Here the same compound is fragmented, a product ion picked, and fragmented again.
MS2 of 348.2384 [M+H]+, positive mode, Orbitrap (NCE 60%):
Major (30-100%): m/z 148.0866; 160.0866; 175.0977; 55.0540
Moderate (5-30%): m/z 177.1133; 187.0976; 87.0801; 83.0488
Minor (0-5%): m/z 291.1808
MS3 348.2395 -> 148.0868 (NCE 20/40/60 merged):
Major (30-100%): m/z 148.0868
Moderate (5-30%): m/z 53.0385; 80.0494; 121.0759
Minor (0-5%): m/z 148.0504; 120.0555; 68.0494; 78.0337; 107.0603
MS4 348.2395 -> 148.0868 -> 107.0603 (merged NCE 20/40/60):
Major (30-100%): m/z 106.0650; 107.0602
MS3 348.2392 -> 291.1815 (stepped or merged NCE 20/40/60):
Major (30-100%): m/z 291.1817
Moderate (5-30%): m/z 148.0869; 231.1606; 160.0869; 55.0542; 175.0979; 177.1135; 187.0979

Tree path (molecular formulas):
C18H30N5O2+ -(C10H20N2O2)-> C8H10N3+ -(C2H3N)-> C6H7N2+
C18H30N5O2+ -(C3H7N)-> C15H23N4O2+
1. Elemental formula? C18H29N5O2
2. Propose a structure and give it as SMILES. CCC(C)(OC)C(=O)N1CCc2nc(N3CCN(C)CC3)ncc2C1
